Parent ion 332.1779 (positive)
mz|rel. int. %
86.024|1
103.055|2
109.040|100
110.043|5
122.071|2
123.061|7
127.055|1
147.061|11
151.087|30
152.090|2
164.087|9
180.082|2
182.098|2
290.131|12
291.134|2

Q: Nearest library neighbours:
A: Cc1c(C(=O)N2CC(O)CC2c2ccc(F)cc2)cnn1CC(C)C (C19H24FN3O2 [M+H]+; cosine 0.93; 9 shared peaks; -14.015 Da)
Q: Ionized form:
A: [M+H]+
Q: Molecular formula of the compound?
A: C18H22FN3O2
Q: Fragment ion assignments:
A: 290.131 C15H17FN3O2+, 164.087 C10H11FN+, 151.087 C8H11N2O+, 147.061 C10H8F+, 109.040 C5H5N2O+
Q: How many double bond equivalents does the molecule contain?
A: 9
Q: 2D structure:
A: Cc1c(C(=O)N2CC(O)CC2c2cccc(F)c2)cnn1C(C)C
Q: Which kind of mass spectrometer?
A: Bruker timsTOF Pro 2
Q: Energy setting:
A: 40 eV
Q: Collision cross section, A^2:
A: 177.3
